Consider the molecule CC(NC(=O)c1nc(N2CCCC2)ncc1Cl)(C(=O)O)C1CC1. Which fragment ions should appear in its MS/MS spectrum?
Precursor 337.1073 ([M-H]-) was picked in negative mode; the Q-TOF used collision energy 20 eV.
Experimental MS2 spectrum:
337.107 / 100 "C15H18ClN4O3-"; 293.117 / 53 "C14H18ClN4O-"; 182.049 / 31 "C8H9ClN3-"; 257.140 / 14 "C14H17N4O-"; 224.059 / 8 "C10H11ClN3O-"; 196.064 / 6 "C9H11ClN3-"; 110.061 / 5 "C6H8NO-".
Collision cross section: 184.8
